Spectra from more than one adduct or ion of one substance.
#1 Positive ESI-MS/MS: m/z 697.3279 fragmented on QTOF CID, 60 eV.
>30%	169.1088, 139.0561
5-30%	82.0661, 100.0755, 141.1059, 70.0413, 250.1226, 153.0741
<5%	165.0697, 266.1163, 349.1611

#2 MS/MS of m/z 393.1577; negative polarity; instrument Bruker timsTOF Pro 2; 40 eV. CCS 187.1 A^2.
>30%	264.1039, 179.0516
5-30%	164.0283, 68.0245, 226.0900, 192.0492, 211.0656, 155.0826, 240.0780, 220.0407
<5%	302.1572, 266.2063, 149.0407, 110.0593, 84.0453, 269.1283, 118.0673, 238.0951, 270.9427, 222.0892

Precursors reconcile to 348.1603 from 697.3279 as [2M+H]+; 348.1595 from 393.1577 as [M+HCOO]-.
Question: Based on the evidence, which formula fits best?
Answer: C17H21FN4O3
Question: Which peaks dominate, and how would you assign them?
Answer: from the [M+HCOO]- precursor, 264.1039 C14H15FNO3-, 179.0516 C10H8FO2-, 68.0245 C2H2N3-
Question: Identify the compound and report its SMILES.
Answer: COc1ccc(CCC(=O)N2CCC(O)(Cn3ccnn3)C2)cc1F
